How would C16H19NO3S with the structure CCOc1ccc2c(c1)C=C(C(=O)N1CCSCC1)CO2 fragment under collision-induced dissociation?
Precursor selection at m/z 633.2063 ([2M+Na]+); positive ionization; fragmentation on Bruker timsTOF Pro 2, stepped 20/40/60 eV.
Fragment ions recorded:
mz,intensity
95.086,12
115.035,15
145.065,6
145.068,3
147.042,4
161.088,3
192.139,6
203.072,3
328.098,100
Collision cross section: 246.2
